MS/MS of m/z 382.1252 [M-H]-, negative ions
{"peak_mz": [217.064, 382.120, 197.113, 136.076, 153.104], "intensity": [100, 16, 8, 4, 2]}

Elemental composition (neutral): C17H22FN3O4S. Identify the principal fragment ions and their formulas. 136.076 C8H10NO-. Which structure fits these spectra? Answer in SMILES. CNC(=O)C1CCS(=O)(=O)C12CN(C(=O)NCCc1cccc(F)c1)C2. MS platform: Bruker timsTOF Pro 2. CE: 20 eV. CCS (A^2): 184.9.
